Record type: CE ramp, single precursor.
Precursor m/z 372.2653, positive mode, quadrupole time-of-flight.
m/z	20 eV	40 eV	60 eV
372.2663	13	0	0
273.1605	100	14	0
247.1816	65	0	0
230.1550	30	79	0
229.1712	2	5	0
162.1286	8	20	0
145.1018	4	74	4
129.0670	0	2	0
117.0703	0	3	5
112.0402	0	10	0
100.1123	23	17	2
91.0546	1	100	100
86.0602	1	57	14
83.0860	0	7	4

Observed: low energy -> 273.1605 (C16H21N2O2+) base peak; high energy -> 91.0546 (C7H7+) base peak.
{"adduct": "[M+H]+", "fragments": "273.1605 C16H21N2O2+; 247.1816 C15H23N2O+; 230.1550 C15H20NO+; 162.1286 C11H16N+; 145.1018 C11H13+; 100.1123 C6H14N+; 91.0546 C7H7+; 86.0602 C4H8NO+", "formula": "C22H33N3O2", "smiles": "O=C(CCCNC(=O)NC1CCCCC1)NCC1(c2ccccc2)CCC1"}
